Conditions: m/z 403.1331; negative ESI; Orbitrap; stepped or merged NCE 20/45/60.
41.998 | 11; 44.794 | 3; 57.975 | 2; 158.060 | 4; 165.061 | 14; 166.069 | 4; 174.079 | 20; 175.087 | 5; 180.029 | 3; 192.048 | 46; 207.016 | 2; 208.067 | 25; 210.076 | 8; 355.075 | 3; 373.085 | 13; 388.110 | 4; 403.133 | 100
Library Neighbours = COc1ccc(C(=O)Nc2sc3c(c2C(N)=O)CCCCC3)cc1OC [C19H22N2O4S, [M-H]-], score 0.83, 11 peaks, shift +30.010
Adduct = [M-H]-
Formula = C20H24N2O5S
Groups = amide, methoxy, benzene ring, thiophene
Smiles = NC(=O)c1c(NC(=O)c2cc(OC)c(OC)c(OC)c2)sc2c1CCCCC2
